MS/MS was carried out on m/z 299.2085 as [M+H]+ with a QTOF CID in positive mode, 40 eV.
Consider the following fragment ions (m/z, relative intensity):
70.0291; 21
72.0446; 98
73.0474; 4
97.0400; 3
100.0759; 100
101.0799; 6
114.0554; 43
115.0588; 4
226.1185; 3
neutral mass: 298.2005
formula: C14H26N4O3
smiles: CCN(CC)C(=O)N1CCN(C(=O)N2CCOCC2)CC1
